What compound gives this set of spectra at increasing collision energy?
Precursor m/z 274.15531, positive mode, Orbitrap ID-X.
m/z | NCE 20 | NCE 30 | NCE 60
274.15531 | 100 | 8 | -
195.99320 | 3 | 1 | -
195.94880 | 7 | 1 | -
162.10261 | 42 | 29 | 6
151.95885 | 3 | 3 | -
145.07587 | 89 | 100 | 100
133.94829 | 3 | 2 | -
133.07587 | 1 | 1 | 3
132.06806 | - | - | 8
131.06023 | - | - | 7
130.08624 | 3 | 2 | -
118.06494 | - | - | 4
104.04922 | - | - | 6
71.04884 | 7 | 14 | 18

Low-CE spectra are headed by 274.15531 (C15H20N3O2+); high-CE spectra are headed by 145.07587 (C9H9N2+).
What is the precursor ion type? [M+H]+. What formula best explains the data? C15H19N3O2. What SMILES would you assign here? O=C(CC1CCCO1)NCCc1c[nH]c2ncccc12.
